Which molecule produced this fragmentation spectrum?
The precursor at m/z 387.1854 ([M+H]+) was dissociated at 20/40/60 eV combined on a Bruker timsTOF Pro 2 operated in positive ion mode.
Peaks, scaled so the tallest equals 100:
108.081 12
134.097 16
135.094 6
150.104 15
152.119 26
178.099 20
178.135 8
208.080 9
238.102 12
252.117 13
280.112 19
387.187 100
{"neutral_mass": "386.1776", "precursor_ion": "C20H27N4O2S+", "fragments": "280.112 C13H18N3O2S+, 252.117 C12H18N3OS+, 238.102 C11H16N3OS+, 208.080 C11H14NOS+, 178.099 C9H12N3O+, 152.119 C8H14N3+, 150.104 C8H12N3+, 108.081 C7H10N+", "formula": "C20H26N4O2S", "rdbe": "10", "groups": "amide, thioether, benzene ring, pyrazole", "smiles": "Cc1ccc(NC(=O)CSC(C)C(=O)Nc2c3c(nn2C)CCCC3)cc1"}
